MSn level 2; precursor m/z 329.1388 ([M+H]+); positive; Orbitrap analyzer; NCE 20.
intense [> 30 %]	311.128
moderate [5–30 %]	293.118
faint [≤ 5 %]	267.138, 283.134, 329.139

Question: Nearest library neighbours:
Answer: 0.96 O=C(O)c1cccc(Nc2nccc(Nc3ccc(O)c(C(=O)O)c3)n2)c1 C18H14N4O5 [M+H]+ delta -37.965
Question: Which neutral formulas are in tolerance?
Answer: C19H20O5 (+1.4 ppm), C13H13FN10 (+2.0 ppm), C20H16N4O (-2.7 ppm), C12H18ClFN8 (-3.6 ppm), C9H21FN6O4S (-4.2 ppm); 25 CHNOPSFCl formulas within 5 ppm
Question: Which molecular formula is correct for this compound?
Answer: C19H20O5
Question: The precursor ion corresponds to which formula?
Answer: C19H21O5+
Question: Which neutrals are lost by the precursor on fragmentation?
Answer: H2O (water) to 311.128; H4O2 (two waters) to 293.118
Question: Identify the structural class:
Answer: Benzenoids > Tetralins
Question: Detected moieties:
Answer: ketone; phenol; alcohol; benzene ring
Question: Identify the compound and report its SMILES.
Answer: C1CC2(O)C(C(=O)c3cccc(O)c3C2O)C2=C1CC(C)CC2=O
Question: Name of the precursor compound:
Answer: Panglimycin C
